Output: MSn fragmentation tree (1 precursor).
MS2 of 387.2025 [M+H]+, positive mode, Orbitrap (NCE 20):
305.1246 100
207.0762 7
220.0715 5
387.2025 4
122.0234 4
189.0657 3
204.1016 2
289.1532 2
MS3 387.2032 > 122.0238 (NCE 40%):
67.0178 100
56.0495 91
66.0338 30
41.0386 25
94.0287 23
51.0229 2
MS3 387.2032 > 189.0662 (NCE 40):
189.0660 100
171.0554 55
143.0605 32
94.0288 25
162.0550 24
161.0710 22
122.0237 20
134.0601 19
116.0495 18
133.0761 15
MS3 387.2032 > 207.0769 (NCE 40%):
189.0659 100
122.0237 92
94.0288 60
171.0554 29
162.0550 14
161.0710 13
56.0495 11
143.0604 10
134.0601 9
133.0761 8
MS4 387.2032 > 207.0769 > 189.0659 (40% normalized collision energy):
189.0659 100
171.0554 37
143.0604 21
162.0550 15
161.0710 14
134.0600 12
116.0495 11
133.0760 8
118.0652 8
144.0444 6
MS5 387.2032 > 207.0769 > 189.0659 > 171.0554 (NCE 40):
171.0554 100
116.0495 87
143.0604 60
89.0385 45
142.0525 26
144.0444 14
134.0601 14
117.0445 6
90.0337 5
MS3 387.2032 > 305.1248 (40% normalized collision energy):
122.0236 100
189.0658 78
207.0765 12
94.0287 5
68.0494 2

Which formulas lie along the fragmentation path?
C20H27N4O4+ -(C14H23N3O2)-> C6H4NO2+
C20H27N4O4+ -(C10H18N2O2)-> C10H9N2O2+
C20H27N4O4+ -(C10H16N2O)-> C10H11N2O3+ -(H2O)-> C10H9N2O2+ -(H2O)-> C10H7N2O+
C20H27N4O4+ -(C6H10)-> C14H17N4O4+
1. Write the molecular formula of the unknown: C20H26N4O4
2. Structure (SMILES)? CCc1nnc(C2CC(O)CN2C(=O)c2ccnc(OC3CCCCC3)c2)o1
